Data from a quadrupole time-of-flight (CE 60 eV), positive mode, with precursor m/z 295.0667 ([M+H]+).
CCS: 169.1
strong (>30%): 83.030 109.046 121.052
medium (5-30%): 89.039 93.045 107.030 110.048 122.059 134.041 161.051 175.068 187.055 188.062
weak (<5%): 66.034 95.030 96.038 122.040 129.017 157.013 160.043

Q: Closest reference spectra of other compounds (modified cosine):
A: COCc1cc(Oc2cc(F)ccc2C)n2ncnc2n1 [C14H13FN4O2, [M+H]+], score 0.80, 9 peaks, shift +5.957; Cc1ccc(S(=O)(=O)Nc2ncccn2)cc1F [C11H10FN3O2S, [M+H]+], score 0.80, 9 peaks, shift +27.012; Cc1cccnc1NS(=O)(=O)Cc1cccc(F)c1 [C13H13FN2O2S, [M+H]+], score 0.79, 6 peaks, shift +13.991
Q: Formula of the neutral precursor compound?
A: C12H11FN4O2S
Q: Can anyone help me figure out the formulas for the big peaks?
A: 129.017 C6H6FS+, 109.046 C7H6F+, 107.030 C7H4F+, 96.038 C6H5F+, 95.030 C6H4F+, 89.039 C7H5+, 66.034 C4H4N+
Q: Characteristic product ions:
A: 109.046 = fluorobenzyl
Q: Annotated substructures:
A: nitrile; sulfonamide; benzene ring; pyrazole; aryl fluoride
Q: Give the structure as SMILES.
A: Cc1ccc(S(=O)(=O)Nc2[nH]nc(C)c2C#N)cc1F
